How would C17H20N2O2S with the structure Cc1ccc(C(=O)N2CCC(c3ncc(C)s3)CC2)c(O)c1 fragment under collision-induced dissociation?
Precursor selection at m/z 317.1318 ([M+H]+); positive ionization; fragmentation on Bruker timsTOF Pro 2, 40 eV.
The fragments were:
77.0392 (6),
79.0548 (3),
82.0655 (3),
96.0812 (2),
100.0220 (3),
107.0496 (9),
135.0445 (100),
140.0532 (2),
166.0688 (19),
181.0797 (12),
183.0953 (53)
CCS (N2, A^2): 171.5
